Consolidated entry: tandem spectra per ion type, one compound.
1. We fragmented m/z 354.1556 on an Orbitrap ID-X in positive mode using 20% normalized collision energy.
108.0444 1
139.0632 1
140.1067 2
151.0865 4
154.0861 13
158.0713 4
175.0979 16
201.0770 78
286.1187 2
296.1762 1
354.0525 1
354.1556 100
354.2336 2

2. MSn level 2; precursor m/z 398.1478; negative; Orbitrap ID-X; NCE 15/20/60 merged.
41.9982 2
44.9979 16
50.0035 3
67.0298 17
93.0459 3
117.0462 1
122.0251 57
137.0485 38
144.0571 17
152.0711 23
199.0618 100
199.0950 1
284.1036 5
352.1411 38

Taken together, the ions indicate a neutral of 353.1483 from 354.1556 as [M+H]+; 353.1496 from 398.1478 as [M+HCOO]-.
1. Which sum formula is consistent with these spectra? C18H19N5O3
2. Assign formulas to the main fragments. from the [M+HCOO]- precursor, 352.1411 C18H18N5O3-; 284.1036 C15H14N3O3-; 144.0571 C8H6N3-; 137.0485 C7H7NO2-; 67.0298 C3H3N2-
3. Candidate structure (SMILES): COc1ccc(OC)c(NC(=O)NCc2cccnc2-n2ccnc2)c1
